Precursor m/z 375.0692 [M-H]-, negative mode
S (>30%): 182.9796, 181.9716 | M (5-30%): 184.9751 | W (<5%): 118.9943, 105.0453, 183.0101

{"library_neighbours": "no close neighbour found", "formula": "C17H17ClN4O2S", "precursor_ion": "C17H16ClN4O2S-", "smiles": "Cc1c(C2OCCC2C(=O)Nc2nc3ccc(Cl)cc3s2)cnn1C", "name": "(2S,3S)-N-(6-chloro-1,3-benzothiazol-2-yl)-2-(1,5-dimethyl-1H-pyrazol-4-yl)oxolane-3-carboxamide", "instrument": "Bruker timsTOF Pro 2", "collision_energy": "60 eV", "ccs": "190.5"}
